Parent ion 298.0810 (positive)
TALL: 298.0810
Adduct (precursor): [M+H]+
If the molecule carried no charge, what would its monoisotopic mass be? 297.0736
Formula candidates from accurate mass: C10H20ClN3OS2 (+0.3 ppm), C16H12FN3S (+0.4 ppm), C7H16Cl2F3N5 (+0.8 ppm), C13H10F3N3O2 (+4.1 ppm), C5H15ClF3N7S (-4.4 ppm); 20 CHNOPSFCl formulas within 5 ppm
Which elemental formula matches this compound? C16H12FN3S
Which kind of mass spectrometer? Orbitrap ID-X
Collision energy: NCE 20
